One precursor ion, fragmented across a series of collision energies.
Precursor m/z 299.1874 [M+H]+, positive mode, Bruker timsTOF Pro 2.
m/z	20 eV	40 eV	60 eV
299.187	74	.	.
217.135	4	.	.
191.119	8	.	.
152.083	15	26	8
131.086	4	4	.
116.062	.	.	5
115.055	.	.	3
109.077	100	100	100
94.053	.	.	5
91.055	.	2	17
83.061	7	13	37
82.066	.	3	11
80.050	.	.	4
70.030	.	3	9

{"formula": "C17H22N4O", "smiles": "CC(NC(=O)NC1CC(c2ccccc2)C1)c1cnn(C)c1"}
